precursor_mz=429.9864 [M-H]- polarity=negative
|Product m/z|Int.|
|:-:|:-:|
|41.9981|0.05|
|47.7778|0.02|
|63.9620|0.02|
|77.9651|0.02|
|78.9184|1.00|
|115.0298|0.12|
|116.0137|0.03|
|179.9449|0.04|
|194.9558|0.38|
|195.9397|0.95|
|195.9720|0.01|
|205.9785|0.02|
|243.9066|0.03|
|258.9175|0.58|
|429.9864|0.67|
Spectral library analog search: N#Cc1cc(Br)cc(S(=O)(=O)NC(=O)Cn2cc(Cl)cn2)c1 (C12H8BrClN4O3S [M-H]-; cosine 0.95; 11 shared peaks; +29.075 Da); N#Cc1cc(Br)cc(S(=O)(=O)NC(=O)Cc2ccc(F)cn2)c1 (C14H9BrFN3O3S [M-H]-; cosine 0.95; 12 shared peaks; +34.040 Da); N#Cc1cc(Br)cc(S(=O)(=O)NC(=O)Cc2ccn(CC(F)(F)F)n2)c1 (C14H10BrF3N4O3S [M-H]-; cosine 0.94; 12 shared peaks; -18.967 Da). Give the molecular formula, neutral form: C18H14BrN3O3S. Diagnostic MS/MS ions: 78.9184 = bromide, 41.9981 = cyanate. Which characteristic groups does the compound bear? amide, nitrile, sulfonamide, benzene ring, indole, aryl bromide. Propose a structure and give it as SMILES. Cc1cccc2c(CC(=O)NS(=O)(=O)c3cc(Br)cc(C#N)c3)c[nH]c12. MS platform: Orbitrap ID-X. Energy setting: stepped or merged NCE 20/45/60.
